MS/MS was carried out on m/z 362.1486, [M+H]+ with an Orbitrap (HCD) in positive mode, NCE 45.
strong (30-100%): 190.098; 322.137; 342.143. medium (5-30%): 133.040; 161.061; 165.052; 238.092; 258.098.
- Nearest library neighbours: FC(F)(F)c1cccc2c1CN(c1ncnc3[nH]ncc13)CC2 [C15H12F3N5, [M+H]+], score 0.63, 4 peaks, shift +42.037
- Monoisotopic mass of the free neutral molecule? 361.1402
- Formulas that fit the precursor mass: C12H25ClFN3O6 (-0.7 ppm), C17H23F3NO2P (-1.5 ppm), C15H24ClN3O5 (+2.4 ppm), C19H21F2N3S (-3.1 ppm), C19H18F3N3O (+3.1 ppm); 41 CHNOPSFCl formulas within 5 ppm
- Elemental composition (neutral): C19H18F3N3O
- Note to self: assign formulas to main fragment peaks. 342.143 C19H18F2N3O+, 322.137 C19H17FN3O+, 190.098 C10H12N3O+, 133.040 C7H5N2O+
- Degree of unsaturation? 11
- Structure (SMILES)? O=C(NC1CC1)c1ccc(N2CCc3cccc(C(F)(F)F)c3C2)nc1
